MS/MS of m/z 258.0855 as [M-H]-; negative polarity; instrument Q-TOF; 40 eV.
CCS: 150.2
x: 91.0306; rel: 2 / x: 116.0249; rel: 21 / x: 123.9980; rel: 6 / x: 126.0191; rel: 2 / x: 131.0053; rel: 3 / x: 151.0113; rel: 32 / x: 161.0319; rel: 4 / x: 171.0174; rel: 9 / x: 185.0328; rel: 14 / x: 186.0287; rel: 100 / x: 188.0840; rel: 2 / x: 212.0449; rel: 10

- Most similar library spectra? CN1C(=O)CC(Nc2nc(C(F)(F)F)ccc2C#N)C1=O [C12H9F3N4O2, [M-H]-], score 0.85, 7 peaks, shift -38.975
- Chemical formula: C11H12F3N3O
- Proposed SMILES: CCC(CO)Nc1nc(C(F)(F)F)ccc1C#N
